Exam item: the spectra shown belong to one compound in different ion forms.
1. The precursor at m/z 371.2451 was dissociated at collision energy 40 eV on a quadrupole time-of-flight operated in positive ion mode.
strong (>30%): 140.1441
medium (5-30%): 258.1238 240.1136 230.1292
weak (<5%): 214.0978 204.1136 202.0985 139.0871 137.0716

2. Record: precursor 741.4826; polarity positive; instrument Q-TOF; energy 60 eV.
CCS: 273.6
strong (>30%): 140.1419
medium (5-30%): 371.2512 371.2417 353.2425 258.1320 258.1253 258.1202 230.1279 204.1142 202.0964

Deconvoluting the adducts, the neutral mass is 370.2378 from 371.2451 as [M+H]+; 370.2377 from 741.4826 as [2M+H]+.
Which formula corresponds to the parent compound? C21H30N4O2. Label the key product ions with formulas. from the [M+H]+ precursor, 258.1238 C14H16N3O2+; 240.1136 C14H14N3O+; 230.1292 C13H16N3O+; 204.1136 C11H14N3O+; 140.1441 C9H18N+. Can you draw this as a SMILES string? O=C(Nc1c(C)n(C)n(-c2ccccc2)c1=O)C(C)N1CC(C)CC(C)C1.
